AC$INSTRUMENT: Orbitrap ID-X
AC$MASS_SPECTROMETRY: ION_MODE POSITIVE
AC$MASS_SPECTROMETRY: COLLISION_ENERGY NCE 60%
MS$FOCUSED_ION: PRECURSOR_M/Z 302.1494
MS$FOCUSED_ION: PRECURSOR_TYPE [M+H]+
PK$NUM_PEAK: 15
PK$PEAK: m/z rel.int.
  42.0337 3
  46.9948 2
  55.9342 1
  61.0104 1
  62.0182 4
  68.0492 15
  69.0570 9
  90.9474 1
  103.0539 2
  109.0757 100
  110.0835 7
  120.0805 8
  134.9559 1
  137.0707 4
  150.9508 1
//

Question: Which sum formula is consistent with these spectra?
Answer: C16H19N3O3
Question: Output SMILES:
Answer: Cc1n[nH]c(C)c1CC(=O)NC(Cc1ccccc1)C(=O)O
